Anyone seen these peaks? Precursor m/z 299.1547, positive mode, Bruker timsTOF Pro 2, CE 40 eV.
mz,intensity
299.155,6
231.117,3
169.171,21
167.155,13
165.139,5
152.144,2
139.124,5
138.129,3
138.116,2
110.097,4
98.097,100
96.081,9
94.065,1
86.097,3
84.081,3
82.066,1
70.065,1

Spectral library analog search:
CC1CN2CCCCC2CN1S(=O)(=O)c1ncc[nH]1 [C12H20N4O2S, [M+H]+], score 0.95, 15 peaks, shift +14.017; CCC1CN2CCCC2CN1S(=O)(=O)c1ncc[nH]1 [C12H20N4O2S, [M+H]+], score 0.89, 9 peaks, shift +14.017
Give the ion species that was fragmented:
[M+H]+
Which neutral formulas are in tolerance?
C13H22N4O2S (+3.6 ppm), C9H22N4O7 (-4.8 ppm), C10H26N4O2S2 (-7.7 ppm), C17H24ClFO (-8.5 ppm), C14H23N2O3P (+9.4 ppm); 28 CHNOPSFCl formulas within 10 ppm
Formula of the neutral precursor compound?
C13H22N4O2S
Inferred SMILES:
CCC1CN2CCCCC2CN1S(=O)(=O)c1ncc[nH]1
